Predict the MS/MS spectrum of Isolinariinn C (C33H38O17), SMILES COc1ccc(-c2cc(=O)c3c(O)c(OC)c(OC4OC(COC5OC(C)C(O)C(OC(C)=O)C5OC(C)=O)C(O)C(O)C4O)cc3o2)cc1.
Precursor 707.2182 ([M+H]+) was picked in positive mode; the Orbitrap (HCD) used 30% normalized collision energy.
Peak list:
m/e = 83.0490 85.0283 111.0440 129.0546 171.0654 315.0869
Rel. Int. = 4 7 3 2 10 100
